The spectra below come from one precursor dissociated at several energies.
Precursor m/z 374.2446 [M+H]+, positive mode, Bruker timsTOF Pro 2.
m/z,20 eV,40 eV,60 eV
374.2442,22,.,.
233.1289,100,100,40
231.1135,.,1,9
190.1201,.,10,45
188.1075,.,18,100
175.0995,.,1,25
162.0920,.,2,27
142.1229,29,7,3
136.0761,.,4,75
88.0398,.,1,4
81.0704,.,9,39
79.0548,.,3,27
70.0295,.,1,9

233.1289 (C13H17N2O2+) rules the low-energy spectrum, and 188.1075 (C12H14NO+) rules the high-energy one.
Fragments	233.1289 C13H17N2O2+, 188.1075 C12H14NO+, 175.0995 C11H13NO+, 162.0920 C10H12NO+, 142.1229 C8H16NO+, 136.0761 C8H10NO+, 81.0704 C6H9+, 79.0548 C6H7+
Formula	C21H31N3O3
Smiles	COc1cccc(N2CCC(CNC(=O)N3CCOCC4(CCC4)C3)C2)c1
Name	N-{[1-(3-methoxyphenyl)pyrrolidin-3-yl]methyl}-6-oxa-9-azaspiro[3.6]decane-9-carboxamide
